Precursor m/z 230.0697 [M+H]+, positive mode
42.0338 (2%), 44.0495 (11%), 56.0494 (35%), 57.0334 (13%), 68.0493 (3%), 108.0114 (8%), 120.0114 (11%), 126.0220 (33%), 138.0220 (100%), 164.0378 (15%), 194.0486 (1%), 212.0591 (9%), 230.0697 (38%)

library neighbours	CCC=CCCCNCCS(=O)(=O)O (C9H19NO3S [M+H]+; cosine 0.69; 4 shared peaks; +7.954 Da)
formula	C6H15NO6S
fragments	212.0591 C6H14NO5S+; 164.0378 C5H10NO3S+; 138.0220 C3H8NO3S+; 126.0220 C2H8NO3S+; 120.0114 C3H6NO2S+; 57.0334 C3H5O+; 56.0494 C3H6N+; 44.0495 C2H6N+
neutral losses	H2O (water) to 212.0591
smiles	O=S(=O)(O)CCNC(CO)(CO)CO
name	TES
instrument	Orbitrap ID-X
collision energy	merged NCE 20/30/60
